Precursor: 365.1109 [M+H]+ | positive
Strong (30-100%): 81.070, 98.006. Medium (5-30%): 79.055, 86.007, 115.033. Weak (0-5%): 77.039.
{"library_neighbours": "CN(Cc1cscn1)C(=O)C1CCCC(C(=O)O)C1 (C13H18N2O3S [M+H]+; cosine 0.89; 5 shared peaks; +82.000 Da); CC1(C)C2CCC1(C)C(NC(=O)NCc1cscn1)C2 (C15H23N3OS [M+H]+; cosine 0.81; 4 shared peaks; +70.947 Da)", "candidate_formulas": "C11H24O11S (-0.8 ppm), C16H20N4O2S2 (+2.4 ppm), C10H22F2N4O4S2 (-3.9 ppm), C16H15ClF2N6 (+5.9 ppm), C12H16N10S2 (+9.7 ppm); 129 CHNOPSFCl formulas within 10 ppm", "formula": "C16H20N4O2S2", "precursor_ion": "C16H21N4O2S2+", "smiles": "O=C(NCc1nccs1)C1CCC(C(=O)NCc2nccs2)CC1", "instrument": "Bruker timsTOF Pro 2", "collision_energy": "60 eV", "ccs": "198.3"}
